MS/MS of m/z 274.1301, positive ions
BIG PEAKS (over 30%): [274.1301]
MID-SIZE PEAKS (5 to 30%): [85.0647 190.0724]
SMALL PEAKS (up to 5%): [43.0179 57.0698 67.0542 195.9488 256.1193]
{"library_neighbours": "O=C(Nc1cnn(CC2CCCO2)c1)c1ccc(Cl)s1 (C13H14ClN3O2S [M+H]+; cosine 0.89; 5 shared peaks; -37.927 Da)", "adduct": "[M+H]+", "formula": "C13H15N5O2", "diagnostic_ions": "57.0698 = butyl cation", "smiles": "C1(Cn2cc(NC(=O)c3cnccn3)cn2)CCCO1", "instrument": "Orbitrap ID-X", "collision_energy": "20% (normalized)"}
